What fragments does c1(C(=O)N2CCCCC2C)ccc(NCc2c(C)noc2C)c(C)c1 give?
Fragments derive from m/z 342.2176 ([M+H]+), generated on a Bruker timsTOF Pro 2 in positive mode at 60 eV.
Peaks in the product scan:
# DOMINANT, over 30%
134.0605 [C8H8NO+] 110.0603 [C6H8NO+] 106.0653 [C7H8N+] 68.0496 [C4H6N+]
# INTERMEDIATE, 5 to 30%
105.0574 [C7H7N+] 98.0967 [C6H12N+] 79.0543 [C6H7+] 77.0386 [C6H5+]
